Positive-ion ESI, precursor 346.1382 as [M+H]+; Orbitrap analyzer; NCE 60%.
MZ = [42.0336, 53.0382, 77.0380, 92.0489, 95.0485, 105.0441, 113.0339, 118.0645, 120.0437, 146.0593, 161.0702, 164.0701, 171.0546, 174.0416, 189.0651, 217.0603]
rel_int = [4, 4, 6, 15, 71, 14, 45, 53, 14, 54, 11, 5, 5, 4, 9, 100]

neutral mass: 345.1325
diagnostic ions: 77.0380 = phenyl
formula: C17H19N3O5
smiles: CC1(c2cccc(C(=O)N3CC4COCC(C3)O4)c2)NC(=O)NC1=O
